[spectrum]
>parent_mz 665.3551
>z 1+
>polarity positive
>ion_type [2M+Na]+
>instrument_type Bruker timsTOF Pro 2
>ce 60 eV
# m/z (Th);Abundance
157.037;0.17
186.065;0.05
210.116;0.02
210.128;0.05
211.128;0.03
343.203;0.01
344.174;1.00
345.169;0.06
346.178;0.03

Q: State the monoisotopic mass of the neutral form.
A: 321.1841
Q: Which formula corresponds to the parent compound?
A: C20H23N3O
Q: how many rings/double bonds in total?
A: 11
Q: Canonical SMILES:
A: O=C(NCc1ccccn1)N1CC2CCCCC21c1ccccc1
